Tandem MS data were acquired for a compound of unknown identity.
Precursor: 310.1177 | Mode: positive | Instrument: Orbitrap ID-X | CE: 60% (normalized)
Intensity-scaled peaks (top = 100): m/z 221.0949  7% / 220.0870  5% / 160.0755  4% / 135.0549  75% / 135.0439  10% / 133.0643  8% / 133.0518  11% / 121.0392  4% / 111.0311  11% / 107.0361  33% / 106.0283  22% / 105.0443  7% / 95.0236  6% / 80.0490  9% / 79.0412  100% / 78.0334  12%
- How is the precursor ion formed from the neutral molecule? [M+H]+
- The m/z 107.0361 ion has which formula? C6H5NO+
- Formula: C17H15N3O3
- Top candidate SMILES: COc1ccc(-c2cc(CNC(=O)c3ccncc3)no2)cc1
